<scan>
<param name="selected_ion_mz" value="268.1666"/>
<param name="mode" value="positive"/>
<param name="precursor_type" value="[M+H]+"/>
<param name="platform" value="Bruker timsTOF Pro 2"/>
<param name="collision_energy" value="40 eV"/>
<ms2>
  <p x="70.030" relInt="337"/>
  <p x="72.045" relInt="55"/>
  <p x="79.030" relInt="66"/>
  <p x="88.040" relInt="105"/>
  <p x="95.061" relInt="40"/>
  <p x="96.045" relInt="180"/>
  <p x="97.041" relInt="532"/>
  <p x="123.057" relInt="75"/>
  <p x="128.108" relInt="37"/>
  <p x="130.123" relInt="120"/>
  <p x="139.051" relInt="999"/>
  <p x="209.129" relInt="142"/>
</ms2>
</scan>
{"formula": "C13H21N3O3", "smiles": "CCCC1CN(C(=O)NCc2cnc(C)o2)CCO1"}
